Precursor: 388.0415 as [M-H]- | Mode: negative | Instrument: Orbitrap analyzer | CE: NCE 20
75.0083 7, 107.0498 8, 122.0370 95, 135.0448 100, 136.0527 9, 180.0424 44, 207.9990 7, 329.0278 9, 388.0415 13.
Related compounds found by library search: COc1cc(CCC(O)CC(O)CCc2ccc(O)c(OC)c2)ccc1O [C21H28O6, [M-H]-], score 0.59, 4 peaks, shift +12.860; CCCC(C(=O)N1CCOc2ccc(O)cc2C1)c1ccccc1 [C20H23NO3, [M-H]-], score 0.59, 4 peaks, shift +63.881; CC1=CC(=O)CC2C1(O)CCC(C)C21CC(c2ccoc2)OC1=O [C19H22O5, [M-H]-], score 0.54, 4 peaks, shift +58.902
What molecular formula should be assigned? C19H16ClNO4S
Key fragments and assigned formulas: 329.0278 C17H12ClNO2S-, 207.9990 C10H7ClNS-, 135.0448 C8H7O2-, 107.0498 C7H7O-, 75.0083 C2H3O3-
What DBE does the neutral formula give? 12
Please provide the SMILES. c1c(OCc2nc(-c3ccccc3Cl)cs2)ccc(OCC(=O)O)c1C
